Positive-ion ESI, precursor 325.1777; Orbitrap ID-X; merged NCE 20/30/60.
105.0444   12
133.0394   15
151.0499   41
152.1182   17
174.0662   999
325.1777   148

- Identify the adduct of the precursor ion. [M+H]+
- What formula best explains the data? C17H20N6O
- Annotate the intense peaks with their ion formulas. 174.0662 C9H8N3O+
- Loss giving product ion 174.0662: C8H13N3
- What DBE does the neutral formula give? 11
- Connectivity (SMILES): c1cnc2c(C)cc(NC(=O)N3CCCC(c4cn[nH]c4)C3)cn12
